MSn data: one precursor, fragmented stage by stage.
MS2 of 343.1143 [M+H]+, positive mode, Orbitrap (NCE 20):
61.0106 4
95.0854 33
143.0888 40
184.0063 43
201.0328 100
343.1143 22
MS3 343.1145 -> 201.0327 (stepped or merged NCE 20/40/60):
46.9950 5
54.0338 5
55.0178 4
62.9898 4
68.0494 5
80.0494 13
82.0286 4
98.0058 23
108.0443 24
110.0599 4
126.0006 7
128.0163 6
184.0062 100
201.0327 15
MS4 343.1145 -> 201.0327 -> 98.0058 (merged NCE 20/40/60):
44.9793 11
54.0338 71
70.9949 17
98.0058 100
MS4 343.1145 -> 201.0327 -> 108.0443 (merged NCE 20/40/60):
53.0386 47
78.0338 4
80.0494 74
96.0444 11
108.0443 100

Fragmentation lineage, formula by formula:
C15H23N2O3S2+ -(C8H14S)-> C7H9N2O3S+ -(C3H5NO3)-> C4H4NS+
C15H23N2O3S2+ -(C8H14S)-> C7H9N2O3S+ -(CH3NO2S)-> C6H6NO+
Formula: C15H22N2O3S2
Smiles: N(C(=O)c1ncccc1S(C)(=O)=O)C1CCC(CSC)CC1
